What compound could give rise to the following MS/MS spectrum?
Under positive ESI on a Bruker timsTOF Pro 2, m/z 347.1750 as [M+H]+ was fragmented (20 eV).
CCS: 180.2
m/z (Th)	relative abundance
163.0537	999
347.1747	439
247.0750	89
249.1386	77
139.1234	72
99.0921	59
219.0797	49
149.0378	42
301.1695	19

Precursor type [M+H]+; M(neutral) = 347.1750 - 1.0073 = 346.1677 Da.
Formula: C14H26N4O4S, +0.7 ppm, RDBE 4 (one of 53 candidates at 10 ppm).
Here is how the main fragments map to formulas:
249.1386 C9H21N4O2S+, loss of C5H6O2
247.0750 C9H15N2O4S+, loss of C5H12N2
219.0797 C8H15N2O3S+, loss of C6H12N2O
163.0537 C5H11N2O2S+, loss of C9H16N2O2
149.0378 C4H9N2O2S+, loss of C10H18N2O2
139.1234 C8H15N2+, loss of C6H12N2O4S
99.0921 C5H11N2+, loss of C9H16N2O4S
These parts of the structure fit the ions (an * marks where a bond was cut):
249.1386 *N1CCN(S(=O)(=O)N2CCN(C)CC2)CC1
247.0750 *S(=O)(=O)N1CCN(C(C(=O)O)C2CC2)CC1
163.0537 *S(=O)(=O)N1CCN(C)CC1
139.1234 *C(C1CC1)N1CCN(*)CC1
It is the C14H26N4O4S compound drawn as CN1CCN(S(=O)(=O)N2CCN(C(C(=O)O)C3CC3)CC2)CC1.
Note: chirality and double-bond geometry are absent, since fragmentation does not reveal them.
